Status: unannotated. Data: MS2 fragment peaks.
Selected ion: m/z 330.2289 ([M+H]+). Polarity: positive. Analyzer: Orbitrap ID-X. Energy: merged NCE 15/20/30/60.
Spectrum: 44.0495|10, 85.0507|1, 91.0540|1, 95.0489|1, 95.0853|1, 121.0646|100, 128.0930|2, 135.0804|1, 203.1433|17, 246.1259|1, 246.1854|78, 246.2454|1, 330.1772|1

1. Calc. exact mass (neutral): 329.2216
2. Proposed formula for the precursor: C18H28N5O+
3. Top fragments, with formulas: 246.1854 C16H24NO+, 203.1433 C14H19O+, 121.0646 C8H9O+, 44.0495 C2H6N+
4. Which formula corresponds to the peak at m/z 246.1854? C16H24NO+
5. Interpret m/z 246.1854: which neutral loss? C2H4N4
6. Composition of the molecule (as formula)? C18H27N5O
7. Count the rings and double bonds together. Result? 8
8. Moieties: methoxy, secondary amine, benzene ring
9. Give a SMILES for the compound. COc1ccc(C2(CNC(C)c3nnnn3C)CCCCC2)cc1
